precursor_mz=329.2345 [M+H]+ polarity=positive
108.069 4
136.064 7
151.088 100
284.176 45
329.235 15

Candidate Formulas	C16H29FN4O2 (-0.7 ppm), C19H28N4O (+2.8 ppm), C16H32N4OS (-7.5 ppm); 13 CHNOPSFCl formulas within 10 ppm
Formula	C19H28N4O
Fragments	284.176 C17H22N3O+; 151.088 C8H11N2O+; 136.064 C7H8N2O+
Neutral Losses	C2H7N (dimethylamine or ethylamine) to 284.176
Groups	amide; tertiary amine; benzene ring; pyrazole
Smiles	CC(C)c1cc(C(=O)NC(C)C(c2ccccc2)N(C)C)nn1C
Instrument	Bruker timsTOF Pro 2
Collision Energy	stepped 20/40/60 eV
Ccs	187.1
